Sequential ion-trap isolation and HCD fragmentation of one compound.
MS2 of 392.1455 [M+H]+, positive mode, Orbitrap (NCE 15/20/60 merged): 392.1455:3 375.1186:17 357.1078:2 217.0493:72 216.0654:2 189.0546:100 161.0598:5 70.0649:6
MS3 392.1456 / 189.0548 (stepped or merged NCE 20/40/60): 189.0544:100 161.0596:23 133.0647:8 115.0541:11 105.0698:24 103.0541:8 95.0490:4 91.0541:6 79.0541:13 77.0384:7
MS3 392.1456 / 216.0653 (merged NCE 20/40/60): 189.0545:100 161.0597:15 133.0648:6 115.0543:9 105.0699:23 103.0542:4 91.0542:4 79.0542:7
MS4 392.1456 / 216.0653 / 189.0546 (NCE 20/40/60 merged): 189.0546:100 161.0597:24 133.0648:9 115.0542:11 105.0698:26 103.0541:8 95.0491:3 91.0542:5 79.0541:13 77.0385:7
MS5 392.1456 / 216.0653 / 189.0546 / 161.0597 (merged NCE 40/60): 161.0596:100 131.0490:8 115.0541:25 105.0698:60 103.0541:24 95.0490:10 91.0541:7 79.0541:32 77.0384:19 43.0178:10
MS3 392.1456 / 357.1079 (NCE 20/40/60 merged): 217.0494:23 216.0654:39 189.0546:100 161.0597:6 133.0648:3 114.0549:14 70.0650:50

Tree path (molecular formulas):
C18H22N3O7+, minus C7H13N3O4 gives C11H9O3+
C18H22N3O7+, minus C6H12N2O4 gives C12H10NO3+, minus CHN gives C11H9O3+, minus CO gives C10H9O2+
C18H22N3O7+, minus H5NO gives C18H17N2O6+
- what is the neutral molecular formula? C18H21N3O7
- Which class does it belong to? Organic acids and derivatives > Carboxylic acids and derivatives > Amino acids, peptides, and analogues
- Record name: EiM07-20341
- Resolved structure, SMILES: Cc1c(CC(=O)NC(CCCNC(N)=O)C(=O)O)c(=O)oc2cc(O)ccc12
